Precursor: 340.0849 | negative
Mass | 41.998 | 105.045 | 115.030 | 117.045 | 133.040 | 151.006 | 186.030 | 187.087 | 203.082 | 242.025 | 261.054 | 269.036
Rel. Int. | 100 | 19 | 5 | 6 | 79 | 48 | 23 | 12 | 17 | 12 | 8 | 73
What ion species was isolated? [M-H]-
Predicted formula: C18H16ClN3O2
Structurally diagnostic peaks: 41.998 = cyanate
Molecular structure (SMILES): CC(C)C(=O)Nc1ccc(-c2nc(-c3ccc(Cl)cc3)no2)cc1
Q: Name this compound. N-{4-[3-(4-chlorophenyl)-1,2,4-oxadiazol-5-yl]phenyl}-2-methylpropanamide
Instrument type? Orbitrap ID-X
CE: 60% (normalized)
